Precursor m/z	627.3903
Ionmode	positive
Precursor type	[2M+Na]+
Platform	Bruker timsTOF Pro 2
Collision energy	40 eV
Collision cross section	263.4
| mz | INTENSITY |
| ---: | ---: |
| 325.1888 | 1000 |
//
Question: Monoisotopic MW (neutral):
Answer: 302.1994
Question: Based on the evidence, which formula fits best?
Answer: C18H26N2O2
